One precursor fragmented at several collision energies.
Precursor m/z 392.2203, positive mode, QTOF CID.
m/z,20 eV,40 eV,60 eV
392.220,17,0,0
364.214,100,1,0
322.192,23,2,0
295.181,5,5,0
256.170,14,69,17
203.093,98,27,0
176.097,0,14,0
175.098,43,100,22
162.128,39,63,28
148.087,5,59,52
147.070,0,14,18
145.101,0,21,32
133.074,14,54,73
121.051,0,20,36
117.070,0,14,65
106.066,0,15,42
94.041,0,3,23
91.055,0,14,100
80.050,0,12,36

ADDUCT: [M+H]+
FRAGMENTS: 256.170 C17H22NO+, 162.128 C11H16N+, 147.070 C9H9NO+, 145.101 C11H13+, 117.070 C9H9+, 106.066 C7H8N+, 91.055 C7H7+, 80.050 C5H6N+
FORMULA: C21H25N7O
SMILES: O=C(C1CCN(c2cncc3nnnn23)CC1)N1CCC(c2ccccc2)CC1
NAME: 4-(4-phenylpiperidine-1-carbonyl)-1-{[1,2,3,4]tetrazolo[1,5-a]pyrazin-5-yl}piperidine
